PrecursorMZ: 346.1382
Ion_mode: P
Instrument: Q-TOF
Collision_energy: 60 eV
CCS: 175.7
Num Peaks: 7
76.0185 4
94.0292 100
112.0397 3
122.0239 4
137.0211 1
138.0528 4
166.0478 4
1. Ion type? [M+H]+
2. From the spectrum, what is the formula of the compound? C15H18F3N3O3
3. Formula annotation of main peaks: 166.0478 C6H7F3NO+; 138.0528 C5H7F3N+; 122.0239 C6H4NO2+; 94.0292 C5H4NO+; 76.0185 C5H2N+
4. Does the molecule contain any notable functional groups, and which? amide; pyridine; pyrrolidine; trifluoromethyl
5. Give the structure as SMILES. C(=O)(c1ccc(OC(C)C)cn1)N1CC(C(N)=O)C(C(F)(F)F)C1
